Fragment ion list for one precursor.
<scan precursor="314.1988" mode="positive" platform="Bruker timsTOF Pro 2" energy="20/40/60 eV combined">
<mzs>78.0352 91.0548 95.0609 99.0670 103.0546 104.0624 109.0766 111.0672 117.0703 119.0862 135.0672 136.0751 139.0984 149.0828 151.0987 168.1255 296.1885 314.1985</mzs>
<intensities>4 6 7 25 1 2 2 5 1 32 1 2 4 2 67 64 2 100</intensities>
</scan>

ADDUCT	[M+H]+
NEUTRAL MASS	313.1903
PRECURSOR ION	C17H24N5O+
FRAGMENTS	168.1255 C7H14N5+, 151.0987 C7H11N4+, 139.0984 C6H11N4+, 119.0862 C9H11+, 111.0672 C4H7N4+, 99.0670 C3H7N4+, 91.0548 C7H7+, 78.0352 C5H4N+
DIAGNOSTIC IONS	91.0548 = benzyl/tropylium
FORMULA	C17H23N5O
RDBE	9
GROUPS	amide; aniline nitrogen; benzene ring; pyrrolidine
SMILES	Cc1ccc(CC(=O)N2CCCC2c2nc(N)n(C)n2)cc1C
NAME	1-[2-(5-amino-1-methyl-1H-1,2,4-triazol-3-yl)pyrrolidin-1-yl]-2-(3,4-dimethylphenyl)ethan-1-one
